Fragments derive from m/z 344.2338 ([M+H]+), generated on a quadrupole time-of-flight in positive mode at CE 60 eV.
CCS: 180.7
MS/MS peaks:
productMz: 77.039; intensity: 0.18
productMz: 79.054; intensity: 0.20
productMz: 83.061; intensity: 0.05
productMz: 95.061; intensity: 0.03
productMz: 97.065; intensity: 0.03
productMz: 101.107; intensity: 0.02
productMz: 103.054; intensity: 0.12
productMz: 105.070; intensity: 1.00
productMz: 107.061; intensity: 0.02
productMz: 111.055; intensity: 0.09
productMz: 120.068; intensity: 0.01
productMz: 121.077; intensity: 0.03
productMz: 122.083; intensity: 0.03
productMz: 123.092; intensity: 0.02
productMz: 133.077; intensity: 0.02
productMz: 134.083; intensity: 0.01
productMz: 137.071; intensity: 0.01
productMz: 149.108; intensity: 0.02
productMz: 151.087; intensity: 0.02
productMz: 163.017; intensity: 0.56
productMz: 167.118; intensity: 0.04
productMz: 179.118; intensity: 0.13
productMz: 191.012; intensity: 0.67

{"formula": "C20H29N3O2", "smiles": "C1CCOC(c2nccn2C)C1CN(CCO)Cc1ccc(C)cc1", "name": "2-({[(2R,3S)-2-(1-methyl-1H-imidazol-2-yl)oxan-3-yl]methyl}[(4-methylphenyl)methyl]amino)ethan-1-ol"}
